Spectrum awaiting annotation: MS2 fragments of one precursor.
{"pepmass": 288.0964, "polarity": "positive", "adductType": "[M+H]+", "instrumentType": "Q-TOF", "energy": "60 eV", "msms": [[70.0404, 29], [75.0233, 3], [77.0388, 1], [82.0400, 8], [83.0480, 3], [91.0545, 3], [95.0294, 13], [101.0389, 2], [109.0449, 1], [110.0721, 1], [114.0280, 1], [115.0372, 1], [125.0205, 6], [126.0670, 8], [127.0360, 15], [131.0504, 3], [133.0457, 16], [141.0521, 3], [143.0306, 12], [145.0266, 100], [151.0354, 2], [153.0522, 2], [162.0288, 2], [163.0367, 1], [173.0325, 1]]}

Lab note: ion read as [M+H]+, so M = 288.0964 - 1.0073 = 287.0891 Da.
Formula: C12H12F3N3O2, +3.4 ppm, RDBE 7 (one of 33 candidates at 10 ppm).
Formulas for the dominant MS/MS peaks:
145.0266 C7H4F3+, loss of C5H9N3O2
143.0306 C7H5F2O+, loss of C5H8FN3O
82.0400 C3H4N3+, loss of C9H9F3O2
70.0404 C2H4N3+, loss of C10H9F3O2
Assign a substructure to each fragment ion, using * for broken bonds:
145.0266 *c1cccc(C(F)(F)F)c1
82.0400 *Cn1cnnc1
70.0404 *n1cnnc1
Structure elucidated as OC(COc1cccc(C(F)(F)F)c1)Cn1cnnc1; its formula is C12H12F3N3O2.
